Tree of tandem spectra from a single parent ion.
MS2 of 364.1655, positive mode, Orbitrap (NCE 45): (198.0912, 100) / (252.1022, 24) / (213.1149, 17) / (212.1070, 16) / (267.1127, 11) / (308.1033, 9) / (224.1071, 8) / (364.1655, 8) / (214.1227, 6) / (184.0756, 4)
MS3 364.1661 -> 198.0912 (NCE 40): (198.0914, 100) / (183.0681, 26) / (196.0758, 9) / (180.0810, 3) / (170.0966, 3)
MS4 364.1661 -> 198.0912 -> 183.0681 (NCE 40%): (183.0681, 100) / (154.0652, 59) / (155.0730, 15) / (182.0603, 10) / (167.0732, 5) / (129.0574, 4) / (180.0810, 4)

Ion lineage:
C21H22N3O3+ -(C8H10N2O2)-> C13H12NO+ -(CH3)-> C12H9NO+
What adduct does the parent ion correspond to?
[M+H]+
Best-fit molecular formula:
C21H21N3O3
Identify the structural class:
Organoheterocyclic compounds > Piperazinoazepines
Annotation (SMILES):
CC1(C)C=CN2C(=O)C3=CCCN3C(=O)C2CC12Nc1ccccc1C2=O
Which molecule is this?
Austamide
